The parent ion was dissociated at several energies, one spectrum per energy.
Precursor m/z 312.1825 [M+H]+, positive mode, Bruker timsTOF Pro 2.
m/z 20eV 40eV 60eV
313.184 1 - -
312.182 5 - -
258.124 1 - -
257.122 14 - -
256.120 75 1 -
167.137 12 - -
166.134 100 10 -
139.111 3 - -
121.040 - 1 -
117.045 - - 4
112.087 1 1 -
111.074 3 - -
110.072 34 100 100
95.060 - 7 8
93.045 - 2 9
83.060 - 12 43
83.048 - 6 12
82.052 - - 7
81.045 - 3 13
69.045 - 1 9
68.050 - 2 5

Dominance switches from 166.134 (C9H16N3+) to 110.072 (C5H8N3+) across the collision energy range.
1. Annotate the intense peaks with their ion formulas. 256.120 C13H14N5O+; 166.134 C9H16N3+; 110.072 C5H8N3+
2. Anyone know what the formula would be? C17H21N5O
3. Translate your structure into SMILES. CC(Nc1cnn(C(C)(C)C)c1)C(=O)Nc1cccc(C#N)c1
